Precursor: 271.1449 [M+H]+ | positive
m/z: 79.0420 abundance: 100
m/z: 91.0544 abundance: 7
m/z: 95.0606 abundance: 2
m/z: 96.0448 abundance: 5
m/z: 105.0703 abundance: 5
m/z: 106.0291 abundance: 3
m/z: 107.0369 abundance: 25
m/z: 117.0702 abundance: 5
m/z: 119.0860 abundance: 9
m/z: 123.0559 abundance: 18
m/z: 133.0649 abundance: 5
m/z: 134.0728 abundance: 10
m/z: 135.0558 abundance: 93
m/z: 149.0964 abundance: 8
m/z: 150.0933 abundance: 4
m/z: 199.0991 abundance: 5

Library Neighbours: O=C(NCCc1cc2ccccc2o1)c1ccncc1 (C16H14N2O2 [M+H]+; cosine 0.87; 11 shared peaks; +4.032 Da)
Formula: C16H18N2O2
Diagnostic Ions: 91.0544 = benzyl/tropylium
Smiles: COc1ccc(C)cc1CCNC(=O)c1ccncc1
Name: N-[2-(2-methoxy-5-methylphenyl)ethyl]pyridine-4-carboxamide
Instrument: Bruker timsTOF Pro 2
Collision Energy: 40 eV
Ccs: 170.0
